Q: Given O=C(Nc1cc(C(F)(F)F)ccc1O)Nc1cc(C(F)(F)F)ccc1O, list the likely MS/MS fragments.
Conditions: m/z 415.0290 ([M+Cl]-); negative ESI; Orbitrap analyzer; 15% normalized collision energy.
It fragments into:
Peak m/z | Relative
---: | ---:
202.0119 | 485
379.0509 | 999
